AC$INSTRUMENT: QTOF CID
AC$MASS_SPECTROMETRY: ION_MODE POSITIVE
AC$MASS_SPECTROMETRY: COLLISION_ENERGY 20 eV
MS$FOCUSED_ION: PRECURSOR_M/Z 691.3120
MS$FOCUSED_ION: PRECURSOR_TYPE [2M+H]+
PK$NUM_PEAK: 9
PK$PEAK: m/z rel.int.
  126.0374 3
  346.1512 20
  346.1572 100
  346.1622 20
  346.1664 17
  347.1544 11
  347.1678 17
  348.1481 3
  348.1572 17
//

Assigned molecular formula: C18H23N3O2S
Structure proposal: COc1ccccc1C(=O)N1CCN(Cc2sc(C)nc2C)CC1
